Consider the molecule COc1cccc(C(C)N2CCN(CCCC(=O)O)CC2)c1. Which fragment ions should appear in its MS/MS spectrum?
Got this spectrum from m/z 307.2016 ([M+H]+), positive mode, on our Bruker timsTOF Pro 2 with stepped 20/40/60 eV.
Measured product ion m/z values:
Intense: [173.129 [C8H17N2O2+],135.081 [C9H11O+],105.070 [C8H9+]]
Moderate: [307.202 [C17H27N2O3+],155.118 [C8H15N2O+],120.057 [C8H8O+],112.076 [C6H10NO+],103.055 [C8H7+],91.054 [C7H7+],87.044 [C4H7O2+],79.055 [C6H7+],77.039 [C6H5+]]
Faint: [171.113 [C8H15N2O2+],87.092 [C4H11N2+]]
CCS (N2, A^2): 177.7
